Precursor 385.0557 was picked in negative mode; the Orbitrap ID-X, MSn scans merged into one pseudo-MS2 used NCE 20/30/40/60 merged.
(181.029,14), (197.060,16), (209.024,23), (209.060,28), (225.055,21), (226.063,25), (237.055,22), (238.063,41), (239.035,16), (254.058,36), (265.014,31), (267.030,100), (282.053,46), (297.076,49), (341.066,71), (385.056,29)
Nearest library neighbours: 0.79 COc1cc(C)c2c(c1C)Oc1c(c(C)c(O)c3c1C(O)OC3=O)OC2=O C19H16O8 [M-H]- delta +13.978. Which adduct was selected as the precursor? [M-H]-. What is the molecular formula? C19H14O9. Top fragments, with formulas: 341.066 C18H13O7-; 297.076 C17H13O5-; 282.053 C16H10O5-; 267.030 C15H7O5-; 254.058 C15H10O4-; 238.063 C15H10O3-; 237.055 C15H9O3-. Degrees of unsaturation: 13. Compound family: Organic oxygen compounds / Organooxygen compounds. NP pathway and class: Polyketides > Aromatic polyketides. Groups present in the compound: lactone, aldehyde, phenol, alcohol, methoxy, benzene ring. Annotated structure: COc1cc(C)c2c(c1C=O)Oc1c(c(C)c(O)c3c1C(O)OC3=O)OC2=O. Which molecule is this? Stictic acid. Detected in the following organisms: Lobaria pulmonaria, Stereocaulon alpinum, Ramalina siliquosa, among others.
